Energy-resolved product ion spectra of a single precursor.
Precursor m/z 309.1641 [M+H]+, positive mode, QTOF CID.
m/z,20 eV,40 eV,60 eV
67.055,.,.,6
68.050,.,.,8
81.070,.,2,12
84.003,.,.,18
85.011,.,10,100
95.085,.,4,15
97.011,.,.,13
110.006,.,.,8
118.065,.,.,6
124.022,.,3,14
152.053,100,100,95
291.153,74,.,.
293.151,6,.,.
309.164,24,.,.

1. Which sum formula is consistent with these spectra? C16H24N2O2S
2. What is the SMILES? CC(NC(=O)CC1(O)CCCCC1)c1csc(C2CC2)n1
3. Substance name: N-[1-(2-cyclopropyl-1,3-thiazol-4-yl)ethyl]-2-(1-hydroxycyclohexyl)acetamide
